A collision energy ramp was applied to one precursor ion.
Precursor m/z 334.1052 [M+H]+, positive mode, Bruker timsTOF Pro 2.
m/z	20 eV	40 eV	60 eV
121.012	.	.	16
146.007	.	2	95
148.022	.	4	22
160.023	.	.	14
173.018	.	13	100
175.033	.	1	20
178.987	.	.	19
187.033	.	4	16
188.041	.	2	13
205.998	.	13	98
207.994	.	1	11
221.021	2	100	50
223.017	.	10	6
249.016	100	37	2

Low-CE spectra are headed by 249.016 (C11H9N2OS2+); high-CE spectra are headed by 173.018 (C9H5N2S+).
Q: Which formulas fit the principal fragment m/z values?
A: 249.016 C11H9N2OS2+, 205.998 C9H6N2S2+, 178.987 C8H5NS2+, 175.033 C9H7N2S+, 173.018 C9H5N2S+, 160.023 C9H6NS+, 146.007 C8H4NS+
Q: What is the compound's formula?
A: C16H19N3OS2
Q: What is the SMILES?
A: c1nc(SCC(=O)N(CC)C2CC2)c2c3c(sc2n1)CCC3
